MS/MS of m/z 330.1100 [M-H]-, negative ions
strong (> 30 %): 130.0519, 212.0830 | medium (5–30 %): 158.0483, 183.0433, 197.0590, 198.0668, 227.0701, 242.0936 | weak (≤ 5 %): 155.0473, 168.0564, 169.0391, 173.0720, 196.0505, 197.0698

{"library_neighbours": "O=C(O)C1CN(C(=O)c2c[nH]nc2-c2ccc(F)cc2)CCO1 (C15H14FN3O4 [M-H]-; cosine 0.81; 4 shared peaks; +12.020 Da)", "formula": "C16H17N3O5", "fragments": "242.0936 C13H12N3O2-; 212.0830 C12H10N3O-; 198.0668 C11H8N3O-; 158.0483 C9H6N2O-; 130.0519 C5H8NO3-", "smiles": "O=C(c1c[nH]nc1-c1ccc(OC)cc1)N1CCOC(C(=O)O)C1", "instrument": "Bruker timsTOF Pro 2", "collision_energy": "40 eV", "ccs": "183.6"}
